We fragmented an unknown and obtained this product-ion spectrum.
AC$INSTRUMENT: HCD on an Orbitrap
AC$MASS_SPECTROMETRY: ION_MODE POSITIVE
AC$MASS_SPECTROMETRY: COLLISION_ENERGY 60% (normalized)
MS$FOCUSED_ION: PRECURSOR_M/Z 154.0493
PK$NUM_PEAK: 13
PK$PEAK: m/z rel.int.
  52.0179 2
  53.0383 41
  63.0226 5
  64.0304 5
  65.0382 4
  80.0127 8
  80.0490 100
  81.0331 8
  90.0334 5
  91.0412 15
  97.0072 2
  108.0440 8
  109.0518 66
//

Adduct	[M+H]+
Neutral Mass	153.0426
Neutral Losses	CH2O2 (formic acid (or H2O + CO)) to 108.0440
Formula	C7H7NO3
Rdbe	5
Groups	carboxylic acid, pyridine
Smiles	O=C(O)Cc1ccc(=O)[nH]c1
